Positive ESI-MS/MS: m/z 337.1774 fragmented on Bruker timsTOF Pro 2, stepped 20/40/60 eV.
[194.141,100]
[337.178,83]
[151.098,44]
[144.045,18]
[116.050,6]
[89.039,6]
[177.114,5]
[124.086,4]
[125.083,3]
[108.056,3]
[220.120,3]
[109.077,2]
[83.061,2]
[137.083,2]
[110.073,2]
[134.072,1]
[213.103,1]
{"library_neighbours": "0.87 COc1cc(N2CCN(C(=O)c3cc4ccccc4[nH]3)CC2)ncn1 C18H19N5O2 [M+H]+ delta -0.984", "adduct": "[M+H]+", "formula": "C18H20N6O", "precursor_ion": "C18H21N6O+", "smiles": "Cc1cc(N2CCN(C(=O)c3cc4ccccc4[nH]3)CC2)nc(N)n1"}
